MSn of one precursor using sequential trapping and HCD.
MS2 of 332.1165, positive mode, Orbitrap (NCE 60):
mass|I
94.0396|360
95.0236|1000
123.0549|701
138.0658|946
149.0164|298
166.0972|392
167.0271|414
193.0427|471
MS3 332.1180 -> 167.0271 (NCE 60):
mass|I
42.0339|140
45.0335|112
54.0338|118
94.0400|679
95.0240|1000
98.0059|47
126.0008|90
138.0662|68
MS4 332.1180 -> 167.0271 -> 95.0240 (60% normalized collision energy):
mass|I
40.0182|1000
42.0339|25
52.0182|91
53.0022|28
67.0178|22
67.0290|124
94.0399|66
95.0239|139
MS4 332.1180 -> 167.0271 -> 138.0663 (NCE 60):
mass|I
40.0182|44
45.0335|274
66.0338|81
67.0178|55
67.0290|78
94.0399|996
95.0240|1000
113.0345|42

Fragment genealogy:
C15H18N5O2S+ -(C8H11N3O)-> C7H7N2OS+ -(C3H4S)-> C4H3N2O+
- Adduct: [M+H]+
- Assigned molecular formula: C15H17N5O2S
- Top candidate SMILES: CCn1nccc1C(=O)NCCn1c(C)nc2sccc2c1=O
